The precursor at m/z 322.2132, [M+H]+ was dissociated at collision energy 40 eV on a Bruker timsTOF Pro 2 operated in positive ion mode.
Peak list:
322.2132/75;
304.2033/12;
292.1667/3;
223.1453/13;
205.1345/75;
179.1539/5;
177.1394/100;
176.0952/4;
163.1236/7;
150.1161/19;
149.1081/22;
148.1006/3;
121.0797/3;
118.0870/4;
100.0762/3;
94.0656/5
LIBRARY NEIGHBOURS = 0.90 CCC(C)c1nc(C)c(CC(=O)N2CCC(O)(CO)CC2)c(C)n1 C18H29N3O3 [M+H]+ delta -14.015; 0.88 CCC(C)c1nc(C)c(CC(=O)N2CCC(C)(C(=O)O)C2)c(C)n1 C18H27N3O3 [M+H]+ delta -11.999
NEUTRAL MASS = 321.2052
FORMULA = C17H27N3O3
FRAGMENTS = 205.1345 C12H17N2O+; 177.1394 C11H17N2+; 149.1081 C9H13N2+
SMILES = CCC(C)c1nc(C)c(CC(=O)N2CC(O)CC2CO)c(C)n1
